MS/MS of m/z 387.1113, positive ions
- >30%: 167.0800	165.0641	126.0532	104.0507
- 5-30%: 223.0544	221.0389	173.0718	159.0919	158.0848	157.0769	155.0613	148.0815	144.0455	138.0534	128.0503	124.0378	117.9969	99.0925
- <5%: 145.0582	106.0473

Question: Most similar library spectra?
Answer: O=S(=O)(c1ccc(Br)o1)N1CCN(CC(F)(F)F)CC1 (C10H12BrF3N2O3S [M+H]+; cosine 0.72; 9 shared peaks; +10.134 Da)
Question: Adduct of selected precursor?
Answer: [M+H]+
Question: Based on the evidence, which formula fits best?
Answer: C16H17F3N4O2S
Question: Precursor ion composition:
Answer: C16H18F3N4O2S+
Question: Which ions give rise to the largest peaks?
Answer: 167.0800 C6H10F3N2+, 165.0641 C6H8F3N2+, 138.0534 C5H7F3N+, 126.0532 C4H7F3N+, 124.0378 C4H5F3N+, 117.9969 C3H4NO2S+, 106.0473 C4H6F2N+, 99.0925 C5H11N2+
Question: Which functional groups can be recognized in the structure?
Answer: tertiary amine, sulfonamide, benzene ring, piperazine, pyrimidine, trifluoromethyl
Question: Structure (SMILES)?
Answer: O=S(=O)(c1cnc(-c2ccccc2)nc1)N1CCN(CC(F)(F)F)CC1
Question: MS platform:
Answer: Bruker timsTOF Pro 2
Question: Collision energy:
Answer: 40 eV
